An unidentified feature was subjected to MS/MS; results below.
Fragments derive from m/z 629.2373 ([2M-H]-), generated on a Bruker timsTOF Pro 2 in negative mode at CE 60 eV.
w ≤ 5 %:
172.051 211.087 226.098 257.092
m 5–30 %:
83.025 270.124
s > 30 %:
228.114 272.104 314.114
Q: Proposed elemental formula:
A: C16H17N3O4
Q: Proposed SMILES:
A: Cc1nc(-c2cccc(C(=O)N3CCC(C(=O)O)CC3)c2)no1
